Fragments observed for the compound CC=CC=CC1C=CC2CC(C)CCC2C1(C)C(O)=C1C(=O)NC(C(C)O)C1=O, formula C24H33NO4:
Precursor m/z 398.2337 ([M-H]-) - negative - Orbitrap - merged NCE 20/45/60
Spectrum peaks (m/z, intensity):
41.998: 12
68.998: 14
81.022: 8
82.030: 5
96.009: 9
98.001: 7
98.025: 11
122.996: 5
125.012: 5
137.024: 3
148.077: 4
215.143: 8
310.216: 9
326.210: 3
354.205: 42
398.232: 100
